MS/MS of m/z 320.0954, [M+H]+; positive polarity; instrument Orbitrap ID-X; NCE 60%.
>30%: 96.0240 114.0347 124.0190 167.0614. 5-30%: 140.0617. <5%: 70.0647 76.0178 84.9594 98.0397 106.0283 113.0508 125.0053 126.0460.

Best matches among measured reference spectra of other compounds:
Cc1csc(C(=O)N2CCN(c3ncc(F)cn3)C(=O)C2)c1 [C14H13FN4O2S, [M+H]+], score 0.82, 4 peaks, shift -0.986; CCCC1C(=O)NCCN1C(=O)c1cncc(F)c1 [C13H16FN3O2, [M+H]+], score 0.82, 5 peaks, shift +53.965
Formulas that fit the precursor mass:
C14H11F2N5O2 (+0.1 ppm), C9H23ClN3O3PS (-1.6 ppm), C14H19F2NOS2 (+1.6 ppm), C18H19Cl2N (-4.2 ppm), C9H11F6N5O (+4.2 ppm); 28 CHNOPSFCl formulas within 5 ppm
What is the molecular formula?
C14H11F2N5O2
Major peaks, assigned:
167.0614 C8H8FN2O+; 140.0617 C6H7FN3+; 124.0190 C6H3FNO+; 96.0240 C5H3FN+
Groups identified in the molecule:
amide, lactam, pyridine, piperazine, pyrimidine, aryl fluoride
Structure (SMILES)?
O=C(c1cncc(F)c1)N1CCN(c2ncc(F)cn2)C(=O)C1
